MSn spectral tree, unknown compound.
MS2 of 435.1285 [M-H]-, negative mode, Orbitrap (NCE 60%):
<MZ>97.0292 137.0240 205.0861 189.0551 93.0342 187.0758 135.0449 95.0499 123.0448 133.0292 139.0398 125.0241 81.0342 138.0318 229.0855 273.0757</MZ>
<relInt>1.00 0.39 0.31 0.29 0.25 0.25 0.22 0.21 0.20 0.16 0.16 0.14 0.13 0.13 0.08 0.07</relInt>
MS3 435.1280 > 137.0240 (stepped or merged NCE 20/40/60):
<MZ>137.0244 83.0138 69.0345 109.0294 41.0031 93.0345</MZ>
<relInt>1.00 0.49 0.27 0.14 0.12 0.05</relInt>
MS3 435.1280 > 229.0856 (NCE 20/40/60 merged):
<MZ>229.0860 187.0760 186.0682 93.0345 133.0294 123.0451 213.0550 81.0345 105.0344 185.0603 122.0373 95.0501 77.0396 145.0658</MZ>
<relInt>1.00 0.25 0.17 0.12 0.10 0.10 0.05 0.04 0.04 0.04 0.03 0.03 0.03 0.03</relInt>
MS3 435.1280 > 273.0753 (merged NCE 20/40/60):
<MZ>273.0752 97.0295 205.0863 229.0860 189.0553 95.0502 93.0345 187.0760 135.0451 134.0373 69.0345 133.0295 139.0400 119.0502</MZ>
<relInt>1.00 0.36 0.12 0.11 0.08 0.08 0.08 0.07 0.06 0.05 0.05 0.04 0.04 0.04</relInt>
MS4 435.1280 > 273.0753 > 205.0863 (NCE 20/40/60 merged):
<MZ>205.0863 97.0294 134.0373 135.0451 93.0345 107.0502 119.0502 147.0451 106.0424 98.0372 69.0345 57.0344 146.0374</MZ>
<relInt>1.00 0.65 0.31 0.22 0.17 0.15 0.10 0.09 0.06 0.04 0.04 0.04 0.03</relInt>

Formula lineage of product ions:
C21H23O10- -(C14H18O7)-> C7H5O3-
C21H23O10- -(C7H10O7)-> C14H13O3-
C21H23O10- -(C6H10O5)-> C15H13O5-
FORMULA	C21H24O10
CLASS	Flavonoid glycosides
NP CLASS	Shikimates and Phenylpropanoids; Flavonoids
SMILES	OCC1OC(Oc2cc(O)c3c(c2)OC(c2ccc(O)cc2)C(O)C3)C(O)C(O)C1O
